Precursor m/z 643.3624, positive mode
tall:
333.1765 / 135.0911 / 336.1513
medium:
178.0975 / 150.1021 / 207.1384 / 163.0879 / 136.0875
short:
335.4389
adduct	[2M+Na]+
formula	C14H25F3N2O2
precursor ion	C28H50F6N4NaO4+
fragments	135.0911 C8H11N2+
smiles	C(C)(C)(C)CC(NC(=O)N1CCC(CO)CC1)C(F)(F)F
instrument	Bruker timsTOF Pro 2
collision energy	60 eV
ccs	250.7
